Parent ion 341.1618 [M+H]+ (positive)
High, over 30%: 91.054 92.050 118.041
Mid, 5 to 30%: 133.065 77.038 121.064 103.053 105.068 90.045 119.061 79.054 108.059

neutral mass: 340.1535
formula: C18H20N4O3
precursor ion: C18H21N4O3+
fragments: 133.065 C9H9O+, 118.041 C6H4N3+, 92.050 C6H6N+, 91.054 C7H7+, 77.038 C6H5+
rdbe: 11
smiles: c1(OC)ccccc1C(CO)NCc1nc(-c2cc(C)ccn2)no1
name: 2-(2-methoxyphenyl)-2-({[3-(4-methylpyridin-2-yl)-1,2,4-oxadiazol-5-yl]methyl}amino)ethan-1-ol
instrument: Bruker timsTOF Pro 2
collision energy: 60 eV
ccs: 181.9
